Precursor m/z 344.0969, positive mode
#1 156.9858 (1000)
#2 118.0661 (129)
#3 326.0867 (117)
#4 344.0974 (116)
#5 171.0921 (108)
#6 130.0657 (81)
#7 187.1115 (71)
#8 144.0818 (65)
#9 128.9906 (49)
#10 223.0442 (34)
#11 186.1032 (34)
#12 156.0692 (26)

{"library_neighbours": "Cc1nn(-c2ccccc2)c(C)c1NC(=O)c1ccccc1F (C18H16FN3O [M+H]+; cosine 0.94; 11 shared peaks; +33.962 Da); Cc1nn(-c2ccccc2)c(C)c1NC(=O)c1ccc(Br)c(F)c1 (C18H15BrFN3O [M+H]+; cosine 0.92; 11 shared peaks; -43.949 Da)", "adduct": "[M+H]+", "neutral_mass": "343.0888", "candidate_formulas": "C12H19F2NO6S (-1.4 ppm), C15H18FNO5S (+1.9 ppm), C18H15ClFN3O (+2.5 ppm), C15H21NO4S2 (-4.6 ppm), C13H15ClF5N3 (+6.3 ppm); 82 CHNOPSFCl formulas within 10 ppm", "formula": "C18H15ClFN3O", "smiles": "c1(-n2nc(C)c(NC(=O)c3ccc(Cl)cc3F)c2C)ccccc1", "instrument": "Bruker timsTOF Pro 2", "collision_energy": "40 eV", "ccs": "184.1"}
